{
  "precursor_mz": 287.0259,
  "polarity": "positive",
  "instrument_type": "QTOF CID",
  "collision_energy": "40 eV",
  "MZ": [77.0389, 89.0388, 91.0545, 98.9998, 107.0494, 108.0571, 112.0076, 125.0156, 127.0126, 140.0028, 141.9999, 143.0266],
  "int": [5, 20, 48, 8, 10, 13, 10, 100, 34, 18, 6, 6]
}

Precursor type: [M+H]+. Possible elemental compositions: C11H11ClN2O3S (+2.6 ppm), C16H8ClFO2 (-3.7 ppm), C12HF3N6 (-10.0 ppm); 58 CHNOPSFCl formulas within 10 ppm. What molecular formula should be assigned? C11H11ClN2O3S. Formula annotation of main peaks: 140.0028 C7H5ClO+; 125.0156 C7H6Cl+; 107.0494 C7H7O+; 91.0545 C7H7+; 89.0388 C7H5+. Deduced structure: COc1cc(C)c(Cl)cc1S(=O)(=O)n1ccnc1. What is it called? 1-(5-chloro-2-methoxy-4-methylbenzenesulfonyl)-1H-imidazole.
